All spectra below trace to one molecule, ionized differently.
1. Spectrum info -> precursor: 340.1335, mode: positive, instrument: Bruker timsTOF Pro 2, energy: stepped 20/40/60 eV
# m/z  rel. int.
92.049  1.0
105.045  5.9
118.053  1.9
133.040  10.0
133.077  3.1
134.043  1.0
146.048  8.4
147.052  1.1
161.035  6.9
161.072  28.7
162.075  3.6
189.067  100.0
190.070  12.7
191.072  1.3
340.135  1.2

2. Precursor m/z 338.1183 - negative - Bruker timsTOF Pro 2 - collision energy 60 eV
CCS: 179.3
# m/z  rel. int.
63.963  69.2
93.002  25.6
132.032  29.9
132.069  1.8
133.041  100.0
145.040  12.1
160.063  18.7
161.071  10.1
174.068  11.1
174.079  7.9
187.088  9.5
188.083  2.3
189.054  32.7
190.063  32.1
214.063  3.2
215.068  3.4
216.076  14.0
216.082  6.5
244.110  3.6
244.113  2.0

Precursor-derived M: 339.1262 from 340.1335 as [M+H]+, 339.1256 from 338.1183 as [M-H]-.
{"formula": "C15H21N3O4S", "fragments": "from the [M+H]+ precursor, 189.067 C10H9N2O2+; 161.072 C9H9N2O+; 161.035 C8H5N2O2+; 146.048 C8H6N2O+; 133.040 C7H5N2O+", "smiles": "CCn1c(=O)[nH]c2ccc(C(=O)N(C)CCS(=O)(=O)CC)cc21"}
